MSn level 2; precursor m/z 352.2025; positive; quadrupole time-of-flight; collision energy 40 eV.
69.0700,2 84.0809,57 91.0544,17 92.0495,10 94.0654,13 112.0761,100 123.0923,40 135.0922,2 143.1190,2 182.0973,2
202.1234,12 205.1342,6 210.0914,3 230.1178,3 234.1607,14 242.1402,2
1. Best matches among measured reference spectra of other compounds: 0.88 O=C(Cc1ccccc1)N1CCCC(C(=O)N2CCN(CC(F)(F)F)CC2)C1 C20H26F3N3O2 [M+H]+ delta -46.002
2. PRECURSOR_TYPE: [M+H]+
3. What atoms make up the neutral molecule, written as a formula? C21H25N3O2
4. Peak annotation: 234.1607 C13H20N3O+, 202.1234 C13H16NO+, 123.0923 C7H11N2+, 112.0761 C6H10NO+, 94.0654 C6H8N+, 92.0495 C6H6N+, 91.0544 C7H7+, 84.0809 C5H10N+
5. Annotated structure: CN(Cc1cccnc1)C(=O)C1CCCN(C(=O)Cc2ccccc2)C1
